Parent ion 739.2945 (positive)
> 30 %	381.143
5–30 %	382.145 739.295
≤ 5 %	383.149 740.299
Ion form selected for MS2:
[2M+Na]+
Which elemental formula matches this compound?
C19H22N2O5
Interpreted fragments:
381.143 C19H22N2NaO5+
Instrument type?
Bruker timsTOF Pro 2
Which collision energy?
20/40/60 eV combined
Collision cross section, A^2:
251.4
